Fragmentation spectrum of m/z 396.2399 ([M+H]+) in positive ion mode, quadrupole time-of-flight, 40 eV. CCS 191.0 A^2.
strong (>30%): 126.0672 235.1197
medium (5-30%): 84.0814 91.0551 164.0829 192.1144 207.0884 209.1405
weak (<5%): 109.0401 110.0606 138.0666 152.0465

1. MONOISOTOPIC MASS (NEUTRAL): 395.2321
2. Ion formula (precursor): C22H30N5O2+
3. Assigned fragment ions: 235.1197 C11H15N4O2+, 126.0672 C5H8N3O+, 84.0814 C5H10N+
4. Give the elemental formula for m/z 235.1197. C11H15N4O2+
5. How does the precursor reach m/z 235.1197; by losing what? C11H15N
6. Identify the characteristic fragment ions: 84.0814 = tetrahydropyridinium (piperidine type)
7. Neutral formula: C22H29N5O2
8. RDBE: 11
9. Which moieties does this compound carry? methoxy; aniline nitrogen; urea; benzene ring; piperidine; pyrimidine
10. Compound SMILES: COc1ccnc(NC2CCN(C(=O)NCC3(c4ccccc4)CCC3)CC2)n1
11. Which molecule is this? 4-[(4-methoxypyrimidin-2-yl)amino]-N-[(1-phenylcyclobutyl)methyl]piperidine-1-carboxamide
